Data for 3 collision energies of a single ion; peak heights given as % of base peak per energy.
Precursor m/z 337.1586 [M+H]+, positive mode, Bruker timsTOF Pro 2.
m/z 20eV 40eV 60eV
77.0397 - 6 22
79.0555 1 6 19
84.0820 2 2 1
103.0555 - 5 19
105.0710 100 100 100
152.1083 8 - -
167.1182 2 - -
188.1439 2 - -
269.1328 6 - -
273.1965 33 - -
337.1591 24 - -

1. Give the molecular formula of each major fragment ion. 105.0710 C8H9+, 103.0555 C8H7+, 79.0555 C6H7+, 77.0397 C6H5+
2. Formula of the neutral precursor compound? C17H24N2O3S
3. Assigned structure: Cc1cccc(CS(=O)(=O)NC2CCN(C(=O)C3CC3)CC2)c1
